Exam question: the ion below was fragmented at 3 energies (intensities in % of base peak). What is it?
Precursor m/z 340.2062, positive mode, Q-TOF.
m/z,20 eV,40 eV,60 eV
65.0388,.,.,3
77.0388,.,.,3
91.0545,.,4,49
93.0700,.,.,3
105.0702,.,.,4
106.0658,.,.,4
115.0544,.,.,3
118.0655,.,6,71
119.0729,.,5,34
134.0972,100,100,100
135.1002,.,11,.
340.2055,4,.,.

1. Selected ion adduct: [M+H]+
2. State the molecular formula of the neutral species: C17H29N3O2S
3. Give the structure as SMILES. CN(C)c1ccccc1CN1CCCCC1CCNS(C)(=O)=O
4. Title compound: N-[2-(1-{[2-(dimethylamino)phenyl]methyl}piperidin-2-yl)ethyl]methanesulfonamide
